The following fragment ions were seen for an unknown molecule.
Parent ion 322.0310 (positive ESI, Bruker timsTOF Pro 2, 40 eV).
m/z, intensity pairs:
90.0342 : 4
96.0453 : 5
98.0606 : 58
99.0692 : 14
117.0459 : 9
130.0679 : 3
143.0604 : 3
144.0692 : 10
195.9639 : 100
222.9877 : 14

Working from [M+H]+: M = 322.0310 - 1.0073 = 321.0237 Da.
Elemental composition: C12H12BrN5O, +3.7 ppm, RDBE 9.
Fragment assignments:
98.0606 C5H8NO+, loss of C7H5BrN4
96.0453 C5H6NO+, loss of C7H7BrN4
Taken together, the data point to CN1CCC(n2cc(-c3cncc(Br)c3)nn2)C1=O (C12H12BrN5O).
